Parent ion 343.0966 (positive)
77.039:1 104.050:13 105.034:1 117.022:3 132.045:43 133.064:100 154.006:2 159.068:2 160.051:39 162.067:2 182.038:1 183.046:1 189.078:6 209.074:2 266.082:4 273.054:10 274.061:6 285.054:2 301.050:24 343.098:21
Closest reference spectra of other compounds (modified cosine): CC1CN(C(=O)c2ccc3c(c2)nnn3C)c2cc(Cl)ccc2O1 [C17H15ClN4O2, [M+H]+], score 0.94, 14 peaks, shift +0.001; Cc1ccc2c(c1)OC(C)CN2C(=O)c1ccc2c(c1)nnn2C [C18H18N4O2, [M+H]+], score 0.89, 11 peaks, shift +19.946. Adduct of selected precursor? [M+H]+. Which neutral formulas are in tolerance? C15H14N6O2S (-1.7 ppm), C17H15ClN4O2 (+2.8 ppm), C18H10N6O2 (+8.2 ppm); 101 CHNOPSFCl formulas within 10 ppm. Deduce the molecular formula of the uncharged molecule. C17H15ClN4O2. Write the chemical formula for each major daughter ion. 301.050 C14H10ClN4O2+, 160.051 C8H6N3O+, 133.064 C9H9O+, 132.045 C8H6NO+, 104.050 C7H6N+. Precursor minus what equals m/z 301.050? C3H6. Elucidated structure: n1(C)nnc2cc(C(=O)N3CC(C)Oc4c(Cl)cccc43)ccc21. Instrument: Bruker timsTOF Pro 2. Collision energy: 40 eV. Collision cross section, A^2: 182.6.
